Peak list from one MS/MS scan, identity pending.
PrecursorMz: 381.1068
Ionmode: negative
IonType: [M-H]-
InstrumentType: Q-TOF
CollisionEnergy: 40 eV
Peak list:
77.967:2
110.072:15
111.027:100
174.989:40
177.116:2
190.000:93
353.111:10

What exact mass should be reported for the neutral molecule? 382.1133. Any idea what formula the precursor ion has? C16H21N4O3S2-. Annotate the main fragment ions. 353.111 C15H21N4O2S2-; 190.000 C6H8NO2S2-; 174.989 C6H7O2S2-; 111.027 C6H7S-; 110.072 C5H8N3-. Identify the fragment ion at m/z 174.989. C6H7O2S2-. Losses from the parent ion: CO (carbon monoxide) to 353.111. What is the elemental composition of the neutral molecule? C16H22N4O3S2. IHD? 8. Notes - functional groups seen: lactam; sulfonamide; thiophene; pyrazole. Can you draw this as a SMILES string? Cc1cc(N2CCCC(NS(=O)(=O)c3cc(C)c(C)s3)C2=O)n(C)n1.
